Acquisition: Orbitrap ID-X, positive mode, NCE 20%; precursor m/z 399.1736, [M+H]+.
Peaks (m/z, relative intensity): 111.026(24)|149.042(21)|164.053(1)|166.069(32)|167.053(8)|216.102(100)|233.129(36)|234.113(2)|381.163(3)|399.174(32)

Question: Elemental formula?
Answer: C22H26N2O3S
Question: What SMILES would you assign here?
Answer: CC1(CNC(=O)c2ccc(CN3CCCCC3=O)cc2)OCCc2sccc21
